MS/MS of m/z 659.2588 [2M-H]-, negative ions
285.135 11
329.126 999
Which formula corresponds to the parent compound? C16H18N4O4. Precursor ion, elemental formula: C32H35N8O8-. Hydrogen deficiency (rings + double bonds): 10. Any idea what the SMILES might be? Cc1nn(C)c(C)c1C(=O)Nc1ccc(C(=O)NCC(=O)O)cc1. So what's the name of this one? 2-{[4-(1,3,5-trimethyl-1H-pyrazole-4-amido)phenyl]formamido}acetic acid. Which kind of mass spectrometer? Bruker timsTOF Pro 2. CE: 20 eV. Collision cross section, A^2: 252.5.
